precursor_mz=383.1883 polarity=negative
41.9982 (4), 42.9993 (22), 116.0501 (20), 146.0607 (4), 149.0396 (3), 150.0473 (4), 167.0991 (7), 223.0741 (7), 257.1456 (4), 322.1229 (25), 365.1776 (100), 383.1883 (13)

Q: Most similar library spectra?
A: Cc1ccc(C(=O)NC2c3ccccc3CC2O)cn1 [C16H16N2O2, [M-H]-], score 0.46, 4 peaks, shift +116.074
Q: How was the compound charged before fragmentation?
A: [M-H]-
Q: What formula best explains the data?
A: C19H25BN4O4
Q: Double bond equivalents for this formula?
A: 10
Q: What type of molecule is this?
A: Carboxylic acids and derivatives / Amino acids, peptides, and analogues
Q: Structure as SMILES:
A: CC(C)CC(NC(=O)C(Cc1ccccc1)NC(=O)c1cnccn1)B(O)O
Q: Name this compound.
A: Bortezomib
Q: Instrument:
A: Orbitrap ID-X, MSn scans merged into one pseudo-MS2
Q: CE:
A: merged NCE 15/20/40/60
